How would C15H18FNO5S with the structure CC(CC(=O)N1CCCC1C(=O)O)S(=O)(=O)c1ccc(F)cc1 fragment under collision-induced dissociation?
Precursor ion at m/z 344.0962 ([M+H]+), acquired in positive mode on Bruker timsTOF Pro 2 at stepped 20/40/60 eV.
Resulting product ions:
STRONG, over 30%: 70.0654 [C4H8N+] / 142.9970 / 298.0900 [C14H17FNO3S+]
MEDIUM, 5 to 30%: 69.0338 [C4H5O+] / 95.0293 [C6H4F+] / 115.0016 [C5H4FS+] / 116.0711 [C5H10NO2+] / 144.9926 / 184.0965 [C9H14NO3+] / 229.0335 [C10H10FO3S+] / 344.0954 [C15H19FNO5S+]
WEAK, up to 5%: 114.0548 [C5H8NO2+]
